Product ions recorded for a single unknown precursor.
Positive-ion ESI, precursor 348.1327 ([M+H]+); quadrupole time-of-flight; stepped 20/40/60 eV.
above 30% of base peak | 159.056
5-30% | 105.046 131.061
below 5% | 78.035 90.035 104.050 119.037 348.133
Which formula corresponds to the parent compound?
C18H16F3N3O
What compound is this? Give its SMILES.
Cc1nc(C(=O)N(C)Cc2cccc(C(F)(F)F)c2)c2ccccn12
What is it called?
N,3-dimethyl-N-{[3-(trifluoromethyl)phenyl]methyl}imidazo[1,5-a]pyridine-1-carboxamide
